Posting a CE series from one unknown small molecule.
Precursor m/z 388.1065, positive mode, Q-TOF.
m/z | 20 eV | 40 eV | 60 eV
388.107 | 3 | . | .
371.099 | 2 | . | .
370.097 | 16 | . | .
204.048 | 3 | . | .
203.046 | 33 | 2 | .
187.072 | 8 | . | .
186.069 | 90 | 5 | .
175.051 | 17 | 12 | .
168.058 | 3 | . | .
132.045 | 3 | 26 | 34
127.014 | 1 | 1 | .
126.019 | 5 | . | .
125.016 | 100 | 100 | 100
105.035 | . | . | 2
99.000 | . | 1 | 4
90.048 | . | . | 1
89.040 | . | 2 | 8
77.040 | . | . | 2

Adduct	[M+H]+
Fragments	370.097 C19H17ClN3O3+, 186.069 C9H13ClNO+, 175.051 C9H7N2O2+, 132.045 C8H6NO+, 125.016 C7H6Cl+
Formula	C19H18ClN3O4
Smiles	O=C(Cn1c(=O)[nH]c(=O)c2ccccc21)N(CCO)Cc1ccc(Cl)cc1
